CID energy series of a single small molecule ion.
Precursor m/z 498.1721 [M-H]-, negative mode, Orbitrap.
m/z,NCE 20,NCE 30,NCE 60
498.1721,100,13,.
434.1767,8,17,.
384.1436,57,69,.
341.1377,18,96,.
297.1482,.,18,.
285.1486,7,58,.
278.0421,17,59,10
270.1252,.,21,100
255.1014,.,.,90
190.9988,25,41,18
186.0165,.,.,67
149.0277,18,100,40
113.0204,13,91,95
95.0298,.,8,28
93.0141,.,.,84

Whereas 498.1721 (C27H26F2NO6-) is the most intense fragment under gentle conditions, 270.1252 (C17H18O3-) prevails under harsh ones.
Annotated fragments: 434.1767 C26H25FNO4-, 384.1436 C21H22NO6-, 297.1482 C19H21O3-, 285.1486 C18H21O3-, 270.1252 C17H18O3-, 149.0277 C8H4FNO-, 113.0204 C6H3F2-, 95.0298 C6H4F-
MolecularFormula: C27H27F2NO6
Putative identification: Firategrast
Deduced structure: OC(=O)C(Cc1ccc(-c2c(OC)cc(COCC)cc2OC)cc1)NC(=O)c1c(F)cccc1F
